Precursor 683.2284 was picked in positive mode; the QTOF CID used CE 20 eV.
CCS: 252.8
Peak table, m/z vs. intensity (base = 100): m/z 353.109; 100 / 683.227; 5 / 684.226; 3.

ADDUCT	[2M+Na]+
NEUTRAL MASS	330.1191
FORMULA	C15H17F3N2O3
